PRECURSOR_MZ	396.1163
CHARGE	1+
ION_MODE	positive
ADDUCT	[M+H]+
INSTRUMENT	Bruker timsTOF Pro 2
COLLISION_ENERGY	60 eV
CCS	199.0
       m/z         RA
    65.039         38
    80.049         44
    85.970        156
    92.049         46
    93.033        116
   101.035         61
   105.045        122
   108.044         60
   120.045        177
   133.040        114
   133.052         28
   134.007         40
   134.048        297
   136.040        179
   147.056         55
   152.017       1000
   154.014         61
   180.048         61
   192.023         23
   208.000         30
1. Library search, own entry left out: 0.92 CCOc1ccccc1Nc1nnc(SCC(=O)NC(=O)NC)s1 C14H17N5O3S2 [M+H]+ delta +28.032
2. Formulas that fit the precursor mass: C16H21N5O3S2 (+1.1 ppm), C15H17F4N3O5 (-3.6 ppm), C15H25NO7S2 (+4.5 ppm), C12H21ClF3N3O6 (+4.9 ppm), C13H23Cl2N7OS (+7.2 ppm); 165 CHNOPSFCl formulas within 10 ppm
3. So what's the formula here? C16H21N5O3S2
4. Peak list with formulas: 120.045 C7H6NO+; 108.044 C6H6NO+; 101.035 C3H5N2O2+; 93.033 C6H5O+; 92.049 C6H6N+; 85.970 C2NOS+; 80.049 C5H6N+; 65.039 C5H5+
5. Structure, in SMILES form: C(C)Oc1ccccc1Nc1nnc(SCC(=O)NC(=O)NC(C)C)s1
